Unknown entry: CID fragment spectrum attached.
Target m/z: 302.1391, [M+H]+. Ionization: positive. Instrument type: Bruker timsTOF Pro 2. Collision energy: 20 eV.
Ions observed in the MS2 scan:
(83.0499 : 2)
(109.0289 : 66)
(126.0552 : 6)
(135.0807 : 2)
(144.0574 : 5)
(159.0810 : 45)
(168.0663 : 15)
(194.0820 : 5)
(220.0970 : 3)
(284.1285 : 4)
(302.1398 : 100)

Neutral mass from [M+H]+: 302.1391 - 1.0073 = 301.1318 Da.
How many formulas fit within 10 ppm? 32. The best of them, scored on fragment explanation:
C17H19NO4 +1.4 ppm, 100%
C11H20N5O3P +4.8 ppm, 100%
C10H16FN7O3 +6.5 ppm, 100%
C15H18F3NO2 +9.5 ppm, 82%
Tie-break: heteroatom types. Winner C17H19NO4 (+1.4 ppm, RDBE 9); runner-up C11H20N5O3P needs more element kinds.
Consistent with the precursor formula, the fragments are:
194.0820 C10H12NO3+, loss of C7H8O
168.0663 C8H10NO3+, loss of C9H10O
159.0810 C11H11O+, loss of C6H9NO3
126.0552 C6H8NO2+, loss of C11H12O2
109.0289 C6H5O2+, loss of C11H15NO2
On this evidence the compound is 5-(3-methoxyphenyl)-1-(5-methylfuran-3-carbonyl)pyrrolidin-3-ol (C17H19NO4), SMILES COc1cccc(C2CC(O)CN2C(=O)c2coc(C)c2)c1.
